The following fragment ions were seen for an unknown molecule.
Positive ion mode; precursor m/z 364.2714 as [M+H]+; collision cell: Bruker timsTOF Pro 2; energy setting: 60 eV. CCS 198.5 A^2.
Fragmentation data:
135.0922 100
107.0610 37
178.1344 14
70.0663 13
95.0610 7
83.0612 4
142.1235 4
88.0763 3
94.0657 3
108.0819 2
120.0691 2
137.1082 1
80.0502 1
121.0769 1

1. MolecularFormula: C19H33N5O2
2. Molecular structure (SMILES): C1CN(CC(=O)NCC(C)(C)N2CCOCC2)CCC1c1cnn(C)c1
3. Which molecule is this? 2-[4-(1-methyl-1H-pyrazol-4-yl)piperidin-1-yl]-N-[2-methyl-2-(morpholin-4-yl)propyl]acetamide
